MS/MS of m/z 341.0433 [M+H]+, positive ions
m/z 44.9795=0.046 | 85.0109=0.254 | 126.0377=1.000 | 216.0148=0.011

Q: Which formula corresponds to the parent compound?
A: C13H17BrN4S
Q: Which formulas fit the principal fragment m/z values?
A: 126.0377 C6H8NS+
Q: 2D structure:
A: Cc1nc(C)c(CN2CC(Cn3cc(Br)cn3)C2)s1
Q: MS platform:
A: Orbitrap ID-X
Q: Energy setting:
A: 60% (normalized)
